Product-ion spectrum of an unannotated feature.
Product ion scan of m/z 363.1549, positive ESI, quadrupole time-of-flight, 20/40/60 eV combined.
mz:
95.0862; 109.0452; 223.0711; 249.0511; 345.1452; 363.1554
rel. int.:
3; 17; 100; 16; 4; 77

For [M+H]+ the neutral molecule weighs 363.1549 - 1.0073 = 362.1476.
Mass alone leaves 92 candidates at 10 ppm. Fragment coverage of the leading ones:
C16H24F2N2O3S +0.1 ppm, 100%
C18H22N2O6 -0.4 ppm, 88%
C17H28FO3PS -1.3 ppm, 100%
C18H28ClFO2S -1.7 ppm, 100%
C19H23FN2O2S +3.3 ppm, 100%
Coverage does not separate C19H23FN2O2S from C16H24F2N2O3S; the formula is C19H23FN2O2S (+3.3 ppm, RDBE 9).
Here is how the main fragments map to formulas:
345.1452 C19H22FN2OS+, loss of water (H2O)
249.0511 C12H10FN2OS+, loss of C7H14O
223.0711 C11H12FN2S+, loss of C8H12O2
109.0452 C7H6F+, loss of C12H18N2O2S; fluorobenzyl
Putative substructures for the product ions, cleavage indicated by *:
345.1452 *C(C)CC(CC(*)C)C(=O)Nc1nc(C)c(Cc2ccc(F)cc2)s1
249.0511 *C(=O)Nc1nc(C)c(Cc2ccc(F)cc2)s1
223.0711 *Nc1nc(C)c(Cc2ccc(F)cc2)s1
109.0452 *Cc1ccc(F)cc1
Result: N-{5-[(4-fluorophenyl)methyl]-4-methyl-1,3-thiazol-2-yl}-2,6-dimethyloxane-4-carboxamide | C19H23FN2O2S | Cc1nc(NC(=O)C2CC(C)OC(C)C2)sc1Cc1ccc(F)cc1
Spatial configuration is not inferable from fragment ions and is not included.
